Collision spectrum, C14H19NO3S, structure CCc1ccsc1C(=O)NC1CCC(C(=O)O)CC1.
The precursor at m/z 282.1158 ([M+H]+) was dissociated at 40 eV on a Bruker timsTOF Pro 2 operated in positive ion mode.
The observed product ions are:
ms2 <- data.frame(mz = c(79.055, 81.071, 85.012, 97.011, 111.027, 113.042, 139.022, 156.049),
  intensity = c(68, 236, 94, 85, 193, 70, 999, 58))
